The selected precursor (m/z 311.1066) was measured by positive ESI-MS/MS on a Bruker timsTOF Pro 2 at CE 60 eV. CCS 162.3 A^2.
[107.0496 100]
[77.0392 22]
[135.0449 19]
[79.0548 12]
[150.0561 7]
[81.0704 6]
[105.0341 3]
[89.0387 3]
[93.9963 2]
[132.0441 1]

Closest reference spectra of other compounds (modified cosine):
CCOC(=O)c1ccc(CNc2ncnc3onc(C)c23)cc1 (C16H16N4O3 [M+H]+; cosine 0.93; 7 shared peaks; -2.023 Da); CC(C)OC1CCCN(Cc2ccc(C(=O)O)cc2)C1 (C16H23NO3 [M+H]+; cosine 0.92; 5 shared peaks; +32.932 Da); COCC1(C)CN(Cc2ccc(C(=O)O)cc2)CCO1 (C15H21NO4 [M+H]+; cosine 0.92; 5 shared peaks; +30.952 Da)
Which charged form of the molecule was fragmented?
[M+H]+
What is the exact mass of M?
310.0987
Candidate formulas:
C14H15F5O2 (+0.3 ppm), C8H17F3N2O7 (+1.7 ppm), C14H18N2O4S (+1.9 ppm), C15H19O5P (+7.5 ppm), C14H15FN2O5 (+9.1 ppm); 55 CHNOPSFCl formulas within 10 ppm
State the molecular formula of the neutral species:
C14H18N2O4S
Give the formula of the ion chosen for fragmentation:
C14H19N2O4S+
Peak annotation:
135.0449 C8H7O2+, 107.0496 C7H7O+, 77.0392 C6H5+
Tentative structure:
O=C(O)c1ccc(CNS(=O)(=O)N2CC3CCC2C3)cc1
